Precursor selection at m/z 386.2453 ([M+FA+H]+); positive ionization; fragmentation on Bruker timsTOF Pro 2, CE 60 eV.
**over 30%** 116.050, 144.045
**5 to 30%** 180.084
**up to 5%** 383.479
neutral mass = 339.2311
formula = C21H29N3O
fragments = 144.045 C9H6NO+; 116.050 C8H6N+
smiles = O=C(c1ccc2cc[nH]c2c1)N1CCCN(CC2CCCCC2)CC1
